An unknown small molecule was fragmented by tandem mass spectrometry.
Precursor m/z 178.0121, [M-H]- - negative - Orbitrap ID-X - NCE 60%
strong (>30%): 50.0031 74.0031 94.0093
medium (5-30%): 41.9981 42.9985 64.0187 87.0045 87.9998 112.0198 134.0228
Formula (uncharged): C6H4F3NO2. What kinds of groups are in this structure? carboxylic acid; trifluoromethyl. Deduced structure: OC(=O)c1ccc(C(F)(F)F)[nH]1.
